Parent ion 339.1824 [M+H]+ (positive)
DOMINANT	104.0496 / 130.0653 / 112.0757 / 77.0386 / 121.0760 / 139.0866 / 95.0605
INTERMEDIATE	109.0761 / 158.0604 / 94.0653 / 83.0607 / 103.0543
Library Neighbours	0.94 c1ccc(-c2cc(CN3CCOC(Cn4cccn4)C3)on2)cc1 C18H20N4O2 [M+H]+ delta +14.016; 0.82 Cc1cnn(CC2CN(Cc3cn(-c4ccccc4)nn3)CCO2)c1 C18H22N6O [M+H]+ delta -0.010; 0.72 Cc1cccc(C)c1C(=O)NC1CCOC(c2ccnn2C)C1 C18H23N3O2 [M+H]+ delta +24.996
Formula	C19H22N4O2
Smiles	Cc1cnn(CC2CN(Cc3cc(-c4ccccc4)no3)CCO2)c1
Name	2-[(4-methyl-1H-pyrazol-1-yl)methyl]-4-[(3-phenyl-1,2-oxazol-5-yl)methyl]morpholine
Instrument	Bruker timsTOF Pro 2
Collision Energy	60 eV
Ccs	183.4
